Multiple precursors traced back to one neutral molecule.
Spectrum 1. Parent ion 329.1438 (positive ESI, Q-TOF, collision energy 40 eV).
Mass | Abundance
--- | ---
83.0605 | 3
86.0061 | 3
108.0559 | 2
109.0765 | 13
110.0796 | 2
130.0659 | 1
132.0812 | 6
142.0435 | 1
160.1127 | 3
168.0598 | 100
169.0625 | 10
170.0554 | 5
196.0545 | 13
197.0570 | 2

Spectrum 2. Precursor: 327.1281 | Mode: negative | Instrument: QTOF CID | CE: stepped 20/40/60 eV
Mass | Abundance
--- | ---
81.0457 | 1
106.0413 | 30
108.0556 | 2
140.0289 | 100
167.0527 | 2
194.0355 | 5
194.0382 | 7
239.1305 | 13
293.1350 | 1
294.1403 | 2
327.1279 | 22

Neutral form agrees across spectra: 328.1365 from 329.1438 as [M+H]+; 328.1354 from 327.1281 as [M-H]-.
Question: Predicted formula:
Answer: C17H20N4OS
Question: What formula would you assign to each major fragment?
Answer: from the [M-H]- precursor, 194.0382 C8H8N3OS-; 140.0289 C5H6N3S-; 106.0413 C5H4N3-
Question: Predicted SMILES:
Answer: O=C(C(C)Sc1nc(C)cc(N)n1)N1CCc2ccccc2C1
Question: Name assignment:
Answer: 2-[(4-amino-6-methylpyrimidin-2-yl)sulfanyl]-1-(1,2,3,4-tetrahydroisoquinolin-2-yl)propan-1-one
